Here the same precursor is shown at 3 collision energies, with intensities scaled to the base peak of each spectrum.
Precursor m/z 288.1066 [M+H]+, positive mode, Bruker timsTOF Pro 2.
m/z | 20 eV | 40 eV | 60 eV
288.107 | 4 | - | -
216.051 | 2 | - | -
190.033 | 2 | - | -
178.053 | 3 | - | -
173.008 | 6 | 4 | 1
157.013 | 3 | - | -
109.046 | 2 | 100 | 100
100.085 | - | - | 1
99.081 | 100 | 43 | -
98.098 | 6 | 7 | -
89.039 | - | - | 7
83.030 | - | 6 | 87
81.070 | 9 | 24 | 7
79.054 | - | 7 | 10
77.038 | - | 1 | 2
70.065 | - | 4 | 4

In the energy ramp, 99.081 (C6H11O+) starts as the base peak and 109.046 (C7H6F+) ends as it.
1. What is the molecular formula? C13H18FNO3S
2. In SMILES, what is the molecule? Cc1cc(F)ccc1S(=O)(=O)NC(C)C1CCCO1
